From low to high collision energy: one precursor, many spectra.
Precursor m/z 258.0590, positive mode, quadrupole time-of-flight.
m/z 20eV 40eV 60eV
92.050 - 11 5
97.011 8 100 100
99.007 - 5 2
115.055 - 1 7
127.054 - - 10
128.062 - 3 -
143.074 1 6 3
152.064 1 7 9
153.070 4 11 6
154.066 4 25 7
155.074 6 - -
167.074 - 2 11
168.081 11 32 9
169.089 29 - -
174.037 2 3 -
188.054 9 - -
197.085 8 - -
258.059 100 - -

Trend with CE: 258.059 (C14H12NO2S+) dominant early, 97.011 (C5H5S+) dominant late.
1. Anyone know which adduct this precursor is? [M+H-CH3OH]+
2. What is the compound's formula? C15H15NO3S
3. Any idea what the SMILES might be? COC(=O)c1cccc(NC(=O)CCc2cccs2)c1
4. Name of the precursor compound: methyl 3-[3-(thiophen-2-yl)propanamido]benzoate
